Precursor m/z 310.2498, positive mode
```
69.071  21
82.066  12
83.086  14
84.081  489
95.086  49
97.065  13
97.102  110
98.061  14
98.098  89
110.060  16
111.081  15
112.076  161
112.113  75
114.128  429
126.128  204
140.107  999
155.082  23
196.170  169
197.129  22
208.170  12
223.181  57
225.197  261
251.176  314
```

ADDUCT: [M+H]+
NEUTRAL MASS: 309.2416
CANDIDATE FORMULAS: C10H31N9S (+0.7 ppm), C14H32FN3O3 (-0.8 ppm), C17H31N3O2 (+2.9 ppm), C12H32ClN7 (+5.7 ppm), C12H29F2N7 (-8.8 ppm); 6 CHNOPSFCl formulas within 10 ppm
FORMULA: C17H31N3O2
FRAGMENTS: 251.176 C14H23N2O2+; 225.197 C13H25N2O+; 196.170 C12H22NO+; 140.107 C8H14NO+; 126.128 C8H16N+; 114.128 C7H16N+; 112.076 C6H10NO+; 84.081 C5H10N+
DIAGNOSTIC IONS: 84.081 = tetrahydropyridinium (piperidine type)
SMILES: CC1CCCN(C(=O)C2CCCN(C(=O)NC(C)C)C2)CC1
INSTRUMENT: Bruker timsTOF Pro 2
COLLISION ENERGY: 40 eV
CCS: 180.0
